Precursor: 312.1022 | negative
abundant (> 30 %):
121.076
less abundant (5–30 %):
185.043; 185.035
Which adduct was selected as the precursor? [M-H]-. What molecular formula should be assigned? C13H19N3O4S. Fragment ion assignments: 121.076 C7H9N2-. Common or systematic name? rac-(3R,4R)-1-{[6-(dimethylamino)pyridin-3-yl]sulfonyl}-4-methylpyrrolidine-3-carboxylic acid. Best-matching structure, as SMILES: CC1CN(S(=O)(=O)c2ccc(N(C)C)nc2)CC1C(=O)O. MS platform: Bruker timsTOF Pro 2. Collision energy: 60 eV. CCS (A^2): 186.3.
